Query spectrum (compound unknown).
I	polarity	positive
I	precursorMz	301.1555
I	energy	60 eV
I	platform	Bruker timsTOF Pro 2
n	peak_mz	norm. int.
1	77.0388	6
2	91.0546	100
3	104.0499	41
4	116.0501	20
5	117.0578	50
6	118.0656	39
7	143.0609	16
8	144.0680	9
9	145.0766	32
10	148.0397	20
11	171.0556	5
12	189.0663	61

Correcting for [M+H]+, the parent compound comes out at 301.1555 - 1.0073 = 300.1482 Da.
We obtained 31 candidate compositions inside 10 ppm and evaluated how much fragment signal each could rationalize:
C10H20N8OS +0.5 ppm, 95%
C17H20N2O3 +2.8 ppm, 100%
C15H17FN6 -5.5 ppm, 80%
The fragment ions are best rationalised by C17H20N2O3 (delta +2.8 ppm, RDBE 9).
MS2 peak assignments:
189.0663 C10H9N2O2+, loss of C7H12O
171.0556 C10H7N2O+, loss of C7H14O2
145.0766 C9H9N2+, loss of C8H12O3
144.0680 C9H8N2+, loss of C8H13O3
143.0609 C9H7N2+, loss of C8H14O3
91.0546 C7H7+, loss of C10H14N2O3
77.0388 C6H5+, loss of C11H16N2O3; phenyl
The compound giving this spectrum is 4-methoxycyclohexyl 4-(1H-imidazol-1-yl)benzoate, C17H20N2O3, SMILES COC1CCC(OC(=O)c2ccc(-n3ccnc3)cc2)CC1.
